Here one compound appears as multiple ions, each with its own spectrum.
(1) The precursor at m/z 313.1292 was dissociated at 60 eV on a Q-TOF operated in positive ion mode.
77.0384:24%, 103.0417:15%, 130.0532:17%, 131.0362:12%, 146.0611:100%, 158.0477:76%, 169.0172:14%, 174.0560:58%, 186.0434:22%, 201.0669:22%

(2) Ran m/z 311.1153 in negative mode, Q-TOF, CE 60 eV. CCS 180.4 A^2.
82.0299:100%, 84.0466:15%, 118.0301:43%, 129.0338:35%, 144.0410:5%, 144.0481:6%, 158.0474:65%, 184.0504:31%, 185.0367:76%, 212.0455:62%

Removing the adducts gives 312.1219 from 313.1292 as [M+H]+; 312.1226 from 311.1153 as [M-H]-.
Formula	C16H16N4O3
Fragments	from the [M-H]- precursor, 212.0455 C11H6N3O2-; 185.0367 C10H5N2O2-; 184.0504 C10H6N3O-; 158.0474 C9H6N2O-; 82.0299 C4H4NO-
Smiles	n1[nH]cc(C(=O)NCc2cc(C)on2)c1-c1ccc(OC)cc1
